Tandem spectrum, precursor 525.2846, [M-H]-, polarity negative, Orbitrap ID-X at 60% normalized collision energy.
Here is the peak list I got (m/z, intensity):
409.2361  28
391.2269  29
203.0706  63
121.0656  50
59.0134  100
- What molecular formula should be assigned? C31H42O7
- Any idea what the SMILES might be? CC(=O)OC1CC2(C)C(CCC3C4(C)C=CC(=O)C(C)C4C(O)C(=O)C32C)C1=C(CCC=C(C)C)C(=O)O
- What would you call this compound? Helvolinic acid
- What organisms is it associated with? Chaetomidium setosum, Cephalosporium caerulens
